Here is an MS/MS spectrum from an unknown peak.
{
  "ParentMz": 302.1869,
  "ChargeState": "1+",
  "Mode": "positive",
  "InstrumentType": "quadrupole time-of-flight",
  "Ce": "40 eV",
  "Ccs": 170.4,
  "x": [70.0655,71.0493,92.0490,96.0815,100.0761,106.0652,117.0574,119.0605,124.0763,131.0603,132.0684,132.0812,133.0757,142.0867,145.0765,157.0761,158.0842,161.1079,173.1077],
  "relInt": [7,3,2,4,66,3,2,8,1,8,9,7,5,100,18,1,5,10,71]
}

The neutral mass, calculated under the [M+H]+ assumption, is 302.1869 - 1.0073 = 301.1796 Da.
Mass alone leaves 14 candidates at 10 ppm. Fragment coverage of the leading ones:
C14H24FN3O3 -1.8 ppm, 56%
C17H23N3O2 +2.0 ppm, 100%
C10H20FN9O +7.1 ppm, 61%
Highest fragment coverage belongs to C17H23N3O2, which deviates by +2.0 ppm and has RDBE 8.
Fragment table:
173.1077 C11H13N2+, loss of C6H11NO2
161.1079 C10H13N2+, loss of C7H11NO2
145.0765 C9H9N2+, loss of C8H15NO2
142.0867 C7H12NO2+, loss of C10H12N2
132.0684 C8H8N2+, loss of C9H16NO2
131.0603 C8H7N2+, loss of C9H17NO2
119.0605 C7H7N2+, loss of C10H17NO2
100.0761 C5H10NO+, loss of C12H14N2O
70.0655 C4H8N+, loss of C13H16N2O2; pyrrolinium (proline/pyrrolidine immonium)
Rough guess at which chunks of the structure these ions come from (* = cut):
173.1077 *Cc1nc2ccccc2n1CCC
161.1079 *c1nc2ccccc2n1CCC
142.0867 *CN1CCCC1CC(=O)O
119.0605 *c1nc2ccccc2n1*
ID: c1ccc2nc(CN3CCCC3CC(=O)O)n(CCC)c2c1  FORMULA: C17H23N3O2
